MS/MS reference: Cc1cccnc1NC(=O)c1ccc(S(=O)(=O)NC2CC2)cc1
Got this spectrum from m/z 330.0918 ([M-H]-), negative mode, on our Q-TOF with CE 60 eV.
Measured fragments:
63.9620 (rel. int. 10)  76.0308 (rel. int. 19)  90.0343 (rel. int. 6)  93.0327 (rel. int. 8)  106.0304 (rel. int. 7)  107.0591 (rel. int. 8)  120.0118 (rel. int. 46)  133.0405 (rel. int. 39)  139.9935 (rel. int. 100)  192.0683 (rel. int. 79)  194.0581 (rel. int. 8)  210.0784 (rel. int. 19)
